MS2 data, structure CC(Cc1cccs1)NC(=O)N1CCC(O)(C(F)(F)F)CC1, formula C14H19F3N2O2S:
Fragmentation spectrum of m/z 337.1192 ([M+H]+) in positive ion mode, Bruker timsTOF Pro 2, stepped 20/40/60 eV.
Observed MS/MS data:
74.0236 / 28; 77.0197 / 66; 85.0448 / 39; 95.0292 / 40; 97.0107 / 352; 103.0353 / 30; 105.0511 / 52; 115.0356 / 169; 125.0213 / 50; 125.0423 / 286; 132.0622 / 117; 135.0419 / 105; 152.0685 / 143; 153.0524 / 45; 170.0791 / 141; 178.0482 / 23; 196.0586 / 1000; 213.0853 / 158; 239.1008 / 531; 337.1193 / 242
